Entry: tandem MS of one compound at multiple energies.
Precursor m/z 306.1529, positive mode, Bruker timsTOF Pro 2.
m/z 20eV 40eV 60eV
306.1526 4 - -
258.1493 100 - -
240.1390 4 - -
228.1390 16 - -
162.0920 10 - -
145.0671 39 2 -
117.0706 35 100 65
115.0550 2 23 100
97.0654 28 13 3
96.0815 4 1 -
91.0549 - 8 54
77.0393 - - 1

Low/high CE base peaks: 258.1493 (C16H20NO2+) / 115.0550 (C9H7+).
ADDUCT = [M+H]+
FRAGMENTS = 258.1493 C16H20NO2+, 228.1390 C15H18NO+, 145.0671 C7H13OS+, 117.0706 C9H9+, 115.0550 C9H7+, 97.0654 C6H9O+, 91.0549 C7H7+
FORMULA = C17H23NO2S
SMILES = C1COCCC1(CNC(=O)C1(c2ccccc2)CC1)SC
